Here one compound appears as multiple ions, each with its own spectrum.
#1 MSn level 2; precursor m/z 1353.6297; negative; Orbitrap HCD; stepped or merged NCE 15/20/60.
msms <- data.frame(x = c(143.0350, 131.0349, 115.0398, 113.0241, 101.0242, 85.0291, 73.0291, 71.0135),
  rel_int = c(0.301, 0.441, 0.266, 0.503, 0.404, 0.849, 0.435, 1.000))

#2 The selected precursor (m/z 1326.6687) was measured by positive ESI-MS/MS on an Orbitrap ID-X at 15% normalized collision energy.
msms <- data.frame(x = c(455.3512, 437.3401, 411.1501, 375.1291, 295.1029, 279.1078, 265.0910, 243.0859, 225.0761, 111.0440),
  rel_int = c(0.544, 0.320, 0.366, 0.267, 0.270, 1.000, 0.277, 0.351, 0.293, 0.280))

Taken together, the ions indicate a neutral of 1308.6315 from 1353.6297 as [M+HCOO]-, 1308.6349 from 1326.6687 as [M+NH4]+.
Question: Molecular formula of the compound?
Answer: C62H100O29
Question: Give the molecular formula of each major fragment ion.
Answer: from the [M+NH4]+ precursor, 411.1501 C16H27O12+; 375.1291 C16H23O10+; 295.1029 C11H19O9+; 279.1078 C11H19O8+; 265.0910 C10H17O8+
Question: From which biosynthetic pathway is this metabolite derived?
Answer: Terpenoids > Triterpenoids
Question: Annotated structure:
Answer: CC1OC(OC2C(OC(=O)C34CCC(C)(C)CC3C3=CCC5C6(C)CCC(OC7OC(COC8OCC(O)C(O)C8O)C(O)C(O)C7O)C(C)(C)C6CCC5(C)C3(C)CC4O)OCC(O)C2O)C(O)C(O)C1OC1OCC(O)C(OC2OCC(O)C(O)C2O)C1O
Question: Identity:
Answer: Astersaponin F
